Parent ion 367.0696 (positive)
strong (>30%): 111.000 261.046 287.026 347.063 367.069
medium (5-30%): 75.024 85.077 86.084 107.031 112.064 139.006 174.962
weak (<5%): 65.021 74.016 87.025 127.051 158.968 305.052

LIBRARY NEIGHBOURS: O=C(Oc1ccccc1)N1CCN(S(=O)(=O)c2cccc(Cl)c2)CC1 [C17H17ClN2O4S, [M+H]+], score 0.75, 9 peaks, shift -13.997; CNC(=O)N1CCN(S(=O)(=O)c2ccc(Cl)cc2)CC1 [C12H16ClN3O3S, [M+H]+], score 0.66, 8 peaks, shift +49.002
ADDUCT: [M+H]+
FORMULA: C14H17ClF2N2O3S
FRAGMENTS: 347.063 C14H17ClFN2O3S+; 287.026 C11H12ClN2O3S+; 174.962 C6H4ClO2S+; 112.064 C5H8N2O+; 107.031 C4H5F2O+; 86.084 C4H10N2+; 85.077 C4H9N2+; 75.024 C3H4FO+
NAME: 1-[4-(3-chlorobenzenesulfonyl)piperazin-1-yl]-3,3-difluorobutan-1-one
SMILES: c1(S(=O)(=O)N2CCN(C(=O)CC(C)(F)F)CC2)cccc(Cl)c1
INSTRUMENT: Bruker timsTOF Pro 2
COLLISION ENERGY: stepped 20/40/60 eV
CCS: 179.2
